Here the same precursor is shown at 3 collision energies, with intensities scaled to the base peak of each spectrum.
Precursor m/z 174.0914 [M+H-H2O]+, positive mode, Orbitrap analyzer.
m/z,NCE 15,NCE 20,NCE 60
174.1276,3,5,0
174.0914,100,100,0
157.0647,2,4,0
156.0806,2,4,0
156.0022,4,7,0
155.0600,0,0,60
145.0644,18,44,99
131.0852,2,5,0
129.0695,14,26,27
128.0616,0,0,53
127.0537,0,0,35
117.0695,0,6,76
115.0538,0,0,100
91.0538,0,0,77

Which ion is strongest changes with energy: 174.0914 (C11H12NO+) at the low end, 115.0538 (C9H7+) at the high end.
Q: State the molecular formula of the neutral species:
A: C11H13NO2
Q: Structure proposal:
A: O=C(O)C1CNCC1c1ccccc1
